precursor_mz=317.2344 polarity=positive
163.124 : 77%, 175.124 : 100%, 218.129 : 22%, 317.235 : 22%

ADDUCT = [M+H]+
CANDIDATE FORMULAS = C18H28N4O (+2.6 ppm), C16H33N2O2P (-2.7 ppm), C15H32N4OS (-8.1 ppm); 10 CHNOPSFCl formulas within 10 ppm
FORMULA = C18H28N4O
SMILES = C=CCC(CC)NC(=O)NCc1ccc(C)nc1N1CCCC1
INSTRUMENT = Bruker timsTOF Pro 2
COLLISION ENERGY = 20 eV
CCS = 181.5
